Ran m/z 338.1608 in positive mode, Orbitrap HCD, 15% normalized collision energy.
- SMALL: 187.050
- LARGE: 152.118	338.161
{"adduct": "[M+H]+", "formula": "C18H19N5O2", "fragments": "187.050 C10H7N2O2+, 152.118 C8H14N3+", "smiles": "Cn1ccnc1C1CCN(C(=O)Cc2n[nH]c(=O)c3ccccc23)C1"}
